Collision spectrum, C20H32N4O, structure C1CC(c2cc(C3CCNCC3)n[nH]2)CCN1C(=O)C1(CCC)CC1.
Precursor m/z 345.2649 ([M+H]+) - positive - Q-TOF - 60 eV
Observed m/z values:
m/z	I(rel)	Ion
178.1345	100.0	C10H16N3+
161.1077	90.1	C10H13N2+
111.0812	84.6	C7H11O+
83.0857	51.6	C6H11+
176.1196	41.4	C10H14N3+
204.1122	40.7	C11H14N3O+
147.0928	26.6	C9H11N2+
135.0919	25.2	C8H11N2+
133.0736	22.7
216.1508	20.6	C13H18N3+
261.1711	19.6	C14H21N4O+
233.1740	19.3	C13H21N4+
149.1073	19.2	C9H13N2+
79.0545	17.6	C6H7+
121.0766	15.5	C7H9N2+
107.0615	14.5	C6H7N2+
